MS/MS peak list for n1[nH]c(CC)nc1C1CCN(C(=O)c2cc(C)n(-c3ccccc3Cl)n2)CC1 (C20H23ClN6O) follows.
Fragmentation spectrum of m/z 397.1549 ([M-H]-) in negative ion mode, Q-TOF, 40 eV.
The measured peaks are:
#Product m/z	int	annotation
126.012	6
135.080	9
150.011	5
150.104	34	C8H12N3-
154.053	4	C10H6N2-
155.061	32	C10H7N2-
162.104	30	C9H12N3-
165.022	2
179.131	5
191.039	86	C10H8ClN2-
397.155	100	C20H22ClN6O-
Collision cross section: 211.6
